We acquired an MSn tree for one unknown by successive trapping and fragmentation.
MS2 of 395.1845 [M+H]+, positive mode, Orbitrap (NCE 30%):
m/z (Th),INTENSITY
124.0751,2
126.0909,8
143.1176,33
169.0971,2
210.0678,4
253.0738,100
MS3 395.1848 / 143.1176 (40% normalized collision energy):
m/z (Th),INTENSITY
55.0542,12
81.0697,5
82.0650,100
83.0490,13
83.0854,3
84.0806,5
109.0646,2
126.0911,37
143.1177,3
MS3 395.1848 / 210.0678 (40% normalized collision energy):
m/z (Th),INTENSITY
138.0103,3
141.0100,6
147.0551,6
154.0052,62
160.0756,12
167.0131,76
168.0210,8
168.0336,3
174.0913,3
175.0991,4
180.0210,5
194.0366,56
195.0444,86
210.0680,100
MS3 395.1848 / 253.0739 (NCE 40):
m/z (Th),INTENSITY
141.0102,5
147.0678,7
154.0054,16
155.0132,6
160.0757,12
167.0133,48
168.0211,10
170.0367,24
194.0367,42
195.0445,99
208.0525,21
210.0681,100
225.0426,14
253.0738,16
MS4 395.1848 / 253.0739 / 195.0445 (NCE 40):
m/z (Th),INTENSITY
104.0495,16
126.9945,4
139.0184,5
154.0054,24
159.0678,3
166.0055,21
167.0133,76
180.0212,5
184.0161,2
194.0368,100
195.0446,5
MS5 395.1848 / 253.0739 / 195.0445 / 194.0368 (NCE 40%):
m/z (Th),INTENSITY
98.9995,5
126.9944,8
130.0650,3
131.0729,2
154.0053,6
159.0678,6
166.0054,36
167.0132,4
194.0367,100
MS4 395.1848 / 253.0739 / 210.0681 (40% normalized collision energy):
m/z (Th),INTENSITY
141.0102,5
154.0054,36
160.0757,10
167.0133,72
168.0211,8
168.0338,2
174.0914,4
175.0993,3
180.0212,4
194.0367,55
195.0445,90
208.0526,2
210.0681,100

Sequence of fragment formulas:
C19H28ClN4O3+, minus C12H13ClN2O2 gives C7H15N2O+
C19H28ClN4O3+, minus C8H15N3O2 gives C11H13ClNO+
C19H28ClN4O3+, minus C7H14N2O gives C12H14ClN2O2+, minus C2H4NO gives C10H10ClNO+, minus H gives C10H9ClNO+
C19H28ClN4O3+, minus C7H14N2O gives C12H14ClN2O2+, minus CHNO gives C11H13ClNO+
formula	C19H27ClN4O3
smiles	COc1ccc(Cl)cc1N1CCC(NC(=O)N2CCC(CC(N)=O)CC2)C1
